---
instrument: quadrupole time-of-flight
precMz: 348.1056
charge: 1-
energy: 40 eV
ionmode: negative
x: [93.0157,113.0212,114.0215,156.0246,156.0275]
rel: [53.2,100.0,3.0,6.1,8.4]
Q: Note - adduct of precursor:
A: [M-H]-
Q: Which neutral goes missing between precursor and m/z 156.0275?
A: C11H12O3
Q: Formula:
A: C18H17F2NO4
Q: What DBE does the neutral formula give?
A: 10
Q: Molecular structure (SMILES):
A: COC(=O)C(CNC(=O)c1c(F)cccc1F)Cc1ccc(O)cc1
